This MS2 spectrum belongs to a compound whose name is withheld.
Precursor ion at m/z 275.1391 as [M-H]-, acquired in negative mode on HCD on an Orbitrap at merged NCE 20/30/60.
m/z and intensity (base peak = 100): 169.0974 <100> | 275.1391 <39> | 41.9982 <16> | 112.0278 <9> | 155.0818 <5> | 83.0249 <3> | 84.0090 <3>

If [M-H]- is correct, the neutral compound is 275.1391 + 1.0073 = 276.1464 Da.
The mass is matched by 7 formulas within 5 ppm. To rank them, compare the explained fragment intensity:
C9H21N6O2P +0.1 ppm, 100%
C8H17FN8O2 +1.9 ppm, 100%
C15H20N2O3 -3.7 ppm, 100%
C10H21ClN6O -0.6 ppm, 98%
Candidate C15H20N2O3 preferred (-3.7 ppm, RDBE 7); candidates such as C9H21N6O2P achieve the same coverage only with more heteroatom kinds.
Product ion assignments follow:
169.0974 C8H13N2O2-, loss of C7H6O
155.0818 C7H11N2O2-, loss of C8H8O
112.0278 C4H4N2O2-, loss of C11H15O
41.9982 CNO-, loss of C14H19NO2; cyanate
Substructures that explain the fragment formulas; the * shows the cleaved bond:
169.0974 *C1NC(=O)C(CC(C)C)NC1=O
112.0278 *C1NC(=O)C(*)NC1=O
The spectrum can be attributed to cyclo(L-Tyr-L-Leu), C15H20N2O3, CC(C)CC1NC(=O)C(Cc2ccc(O)cc2)NC1=O.
